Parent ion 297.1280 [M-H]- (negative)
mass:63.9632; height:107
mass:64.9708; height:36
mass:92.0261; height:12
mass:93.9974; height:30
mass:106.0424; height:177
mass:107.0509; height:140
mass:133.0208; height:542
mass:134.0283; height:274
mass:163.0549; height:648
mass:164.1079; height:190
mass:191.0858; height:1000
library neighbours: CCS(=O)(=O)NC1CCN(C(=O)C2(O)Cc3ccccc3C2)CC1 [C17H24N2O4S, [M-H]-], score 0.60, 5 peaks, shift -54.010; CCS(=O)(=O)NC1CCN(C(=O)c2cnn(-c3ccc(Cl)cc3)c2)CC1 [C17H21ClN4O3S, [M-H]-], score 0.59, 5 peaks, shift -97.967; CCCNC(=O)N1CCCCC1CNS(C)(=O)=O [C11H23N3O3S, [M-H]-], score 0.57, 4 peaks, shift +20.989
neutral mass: 298.1351
formula: C14H22N2O3S
fragments: 191.0858 C7H15N2O2S-, 163.0549 C5H11N2O2S-, 133.0208 C4H7NO2S-
smiles: CCN(C)S(=O)(=O)N(Cc1cccc(O)c1)CC1CC1
instrument: Bruker timsTOF Pro 2
collision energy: 40 eV
ccs: 172.4
